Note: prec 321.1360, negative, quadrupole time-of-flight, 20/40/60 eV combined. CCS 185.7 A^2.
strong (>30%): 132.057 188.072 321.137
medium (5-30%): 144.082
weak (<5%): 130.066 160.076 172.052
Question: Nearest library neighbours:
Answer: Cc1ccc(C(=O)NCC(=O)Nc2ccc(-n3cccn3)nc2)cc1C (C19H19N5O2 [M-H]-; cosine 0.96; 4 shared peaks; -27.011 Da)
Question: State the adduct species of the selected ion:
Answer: [M-H]-
Question: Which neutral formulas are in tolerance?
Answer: C18H18N4O2 (+0.9 ppm), C12H23ClN4O4 (+7.7 ppm), C11H23N4O5P (+8.3 ppm), C14H14N10 (+9.3 ppm), C15H28ClO3P (-9.9 ppm); 40 CHNOPSFCl formulas within 10 ppm
Question: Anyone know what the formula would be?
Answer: C18H18N4O2
Question: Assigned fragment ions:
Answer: 188.072 C11H10NO2-; 144.082 C10H10N-; 132.057 C7H6N3-
Question: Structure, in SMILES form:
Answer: Cc1ccc(C(=O)NCC(=O)Nc2nc3ccccc3[nH]2)cc1C
